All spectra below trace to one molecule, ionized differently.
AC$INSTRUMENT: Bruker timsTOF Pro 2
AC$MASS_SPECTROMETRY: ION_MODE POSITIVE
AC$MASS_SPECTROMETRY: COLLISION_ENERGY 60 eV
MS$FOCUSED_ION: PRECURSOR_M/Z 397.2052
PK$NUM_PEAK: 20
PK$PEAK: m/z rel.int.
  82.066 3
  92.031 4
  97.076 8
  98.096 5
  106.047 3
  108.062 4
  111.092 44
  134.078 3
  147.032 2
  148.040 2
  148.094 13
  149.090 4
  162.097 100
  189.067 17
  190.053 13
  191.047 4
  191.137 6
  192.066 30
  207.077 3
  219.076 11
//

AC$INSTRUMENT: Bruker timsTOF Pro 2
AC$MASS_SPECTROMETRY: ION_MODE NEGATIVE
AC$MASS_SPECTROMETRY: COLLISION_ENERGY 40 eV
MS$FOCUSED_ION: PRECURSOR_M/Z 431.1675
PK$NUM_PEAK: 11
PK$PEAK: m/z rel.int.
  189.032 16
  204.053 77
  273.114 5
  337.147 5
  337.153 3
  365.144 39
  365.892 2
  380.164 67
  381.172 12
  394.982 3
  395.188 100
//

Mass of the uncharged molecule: 396.1979 from 397.2052 as [M+H]+; 396.1981 from 431.1675 as [M+Cl]-.
{"formula": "C19H26F2N4O3", "fragments": "from the [M+H]+ precursor, 219.076 C11H11N2O3+, 191.137 C9H17F2N2+, 162.097 C7H12F2N2+, 148.094 C7H12F2N+, 111.092 C6H11N2+", "smiles": "CCC1CN(Cc2nc3cc(OC)c(OC)cc3c(=O)[nH]2)CCN1CC(F)F"}
